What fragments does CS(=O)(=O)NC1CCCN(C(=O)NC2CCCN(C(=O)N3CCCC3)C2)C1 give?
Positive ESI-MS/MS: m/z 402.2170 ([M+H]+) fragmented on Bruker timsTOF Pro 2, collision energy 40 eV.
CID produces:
strong (>30%): 98.061 [C5H8NO+] 153.066 [C7H9N2O2+] 179.085 224.140 [C11H18N3O2+]
medium (5-30%): 84.081 [C5H10N+] 127.087 [C6H11N2O+] 331.145 [C13H23N4O4S+]
